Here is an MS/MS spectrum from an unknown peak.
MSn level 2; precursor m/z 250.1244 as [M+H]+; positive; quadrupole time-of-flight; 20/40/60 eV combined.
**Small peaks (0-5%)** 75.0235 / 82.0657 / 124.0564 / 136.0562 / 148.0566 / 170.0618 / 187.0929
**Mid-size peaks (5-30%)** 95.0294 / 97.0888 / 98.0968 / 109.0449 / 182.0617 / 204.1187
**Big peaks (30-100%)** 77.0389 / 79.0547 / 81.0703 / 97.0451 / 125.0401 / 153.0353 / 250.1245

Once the [M+H]+ adduct is accounted for, M = 250.1244 - 1.0073 = 249.1171 Da.
There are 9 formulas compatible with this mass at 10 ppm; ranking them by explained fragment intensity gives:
C14H16FNO2 +2.5 ppm, 100%
C7H16FN7S -0.3 ppm, 84%
C7H13F2N7O +8.7 ppm, 77%
Alternative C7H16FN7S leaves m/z 204.1187 unexplained; C14H16FNO2 annotates it as C13H15FN+.
C14H16FNO2 was retained as the molecular formula: +2.5 ppm, RDBE 7, best fragment agreement.
Diagnostic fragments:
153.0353 C8H6FO2+, loss of C6H11N
125.0401 C7H6FO+, loss of C7H11NO
97.0451 C6H6F+, loss of C8H11NO2
81.0703 C6H9+, loss of C8H8FNO2
77.0389 C6H5+, loss of C8H12FNO2; phenyl
Fragment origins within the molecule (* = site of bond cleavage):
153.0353 *C(C(=O)O)c1ccc(F)cc1
97.0451 *c1ccc(F)cc1
81.0703 *CC1CC(*)(C)C1
77.0389 *c1ccc(*)cc1
Result: 2-(4-fluorophenyl)-2-{1-methyl-2-azabicyclo[2.1.1]hexan-2-yl}acetic acid | C14H16FNO2 | CC12CC(CN1C(C(=O)O)c1ccc(F)cc1)C2
